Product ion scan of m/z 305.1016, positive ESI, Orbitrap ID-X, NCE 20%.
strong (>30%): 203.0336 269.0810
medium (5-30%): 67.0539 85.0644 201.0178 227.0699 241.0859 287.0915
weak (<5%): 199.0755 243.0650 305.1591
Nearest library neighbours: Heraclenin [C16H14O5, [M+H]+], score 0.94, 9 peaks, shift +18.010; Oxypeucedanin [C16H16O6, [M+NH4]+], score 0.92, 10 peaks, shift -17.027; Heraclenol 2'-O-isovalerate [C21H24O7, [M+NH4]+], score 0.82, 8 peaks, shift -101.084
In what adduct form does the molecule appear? [M+H]+
Determine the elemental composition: C16H16O6
Likely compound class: Coumarins and derivatives / Furanocoumarins
Where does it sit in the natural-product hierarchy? Shikimates and Phenylpropanoids; Coumarins
Structure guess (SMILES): CC(C)(O)C(O)COc1c2occc2cc2ccc(=O)oc12
Give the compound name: Heraclenol
Family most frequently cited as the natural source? Rutaceae
